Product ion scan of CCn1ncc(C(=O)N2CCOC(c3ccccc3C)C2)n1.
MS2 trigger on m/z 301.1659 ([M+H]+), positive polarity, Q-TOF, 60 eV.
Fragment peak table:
intense [>30%]	96.0198 [C3H2N3O+] 124.0510 [C5H6N3O+]
moderate [5-30%]	115.0551 [C9H7+] 130.0657 [C9H8N+] 91.0547 [C7H7+] 144.0814 [C10H10N+] 128.0625 [C10H8+]
faint [<5%]	69.0088 105.0702 [C8H9+] 117.0700 [C9H9+] 131.0723 [C9H9N+] 117.0571 [C8H7N+] 103.0546 [C8H7+] 143.0737 [C10H9N+]
